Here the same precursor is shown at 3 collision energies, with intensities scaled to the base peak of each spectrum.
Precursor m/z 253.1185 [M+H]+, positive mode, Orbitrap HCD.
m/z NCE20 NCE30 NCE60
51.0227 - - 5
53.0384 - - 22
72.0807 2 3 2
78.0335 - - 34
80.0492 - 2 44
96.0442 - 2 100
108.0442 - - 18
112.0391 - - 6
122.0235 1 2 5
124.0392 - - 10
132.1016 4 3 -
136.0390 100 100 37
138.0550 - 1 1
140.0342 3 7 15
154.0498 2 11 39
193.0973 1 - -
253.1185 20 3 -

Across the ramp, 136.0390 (C7H6NO2+) is the base peak at the low end and 96.0442 (C5H6NO+) at the high end.
1. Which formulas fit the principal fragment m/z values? 136.0390 C7H6NO2+; 108.0442 C6H6NO+; 96.0442 C5H6NO+; 80.0492 C5H6N+; 78.0335 C5H4N+; 53.0384 C4H5+
2. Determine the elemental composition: C12H16N2O4
3. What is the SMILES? CCCN(CC(=O)O)C(=O)c1cccnc1OC
